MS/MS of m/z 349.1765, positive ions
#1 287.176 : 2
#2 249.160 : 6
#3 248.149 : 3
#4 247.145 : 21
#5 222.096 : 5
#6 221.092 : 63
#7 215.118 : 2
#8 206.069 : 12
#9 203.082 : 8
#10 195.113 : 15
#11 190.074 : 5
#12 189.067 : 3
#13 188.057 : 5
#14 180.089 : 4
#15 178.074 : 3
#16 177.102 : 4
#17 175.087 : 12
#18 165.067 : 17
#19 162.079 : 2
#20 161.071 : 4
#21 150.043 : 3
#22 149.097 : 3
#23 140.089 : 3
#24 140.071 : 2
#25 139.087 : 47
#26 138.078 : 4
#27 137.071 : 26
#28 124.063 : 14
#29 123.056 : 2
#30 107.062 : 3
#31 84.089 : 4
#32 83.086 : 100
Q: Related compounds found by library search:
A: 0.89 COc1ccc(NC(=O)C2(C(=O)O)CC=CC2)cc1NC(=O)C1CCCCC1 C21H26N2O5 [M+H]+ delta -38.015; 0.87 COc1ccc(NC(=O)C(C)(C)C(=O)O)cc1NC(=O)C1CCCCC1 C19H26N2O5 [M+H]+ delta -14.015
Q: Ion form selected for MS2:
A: [M+H]+
Q: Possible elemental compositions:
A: C18H24N2O5 (+2.0 ppm), C17H29ClO5 (-3.2 ppm), C19H25FN2OS (+5.9 ppm), C18H27ClF2O2 (+7.1 ppm); 54 CHNOPSFCl formulas within 10 ppm
Q: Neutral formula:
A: C18H24N2O5
Q: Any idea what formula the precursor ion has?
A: C18H25N2O5+
Q: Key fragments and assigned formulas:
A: 247.145 C14H19N2O2+, 221.092 C11H13N2O3+, 195.113 C10H15N2O2+, 175.087 C10H11N2O+, 165.067 C8H9N2O2+, 139.087 C7H11N2O+, 137.071 C7H9N2O+, 83.086 C6H11+
Q: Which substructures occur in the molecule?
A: carboxylic acid; amide; methoxy; benzene ring
Q: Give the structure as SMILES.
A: COc1ccc(NC(=O)C(C)C(=O)O)cc1NC(=O)C1CCCCC1
Q: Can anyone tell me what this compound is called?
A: 2-[(3-cyclohexaneamido-4-methoxyphenyl)carbamoyl]-2-methylacetic acid
Q: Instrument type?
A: Bruker timsTOF Pro 2
Q: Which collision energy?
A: 40 eV
Q: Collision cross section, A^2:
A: 188.4
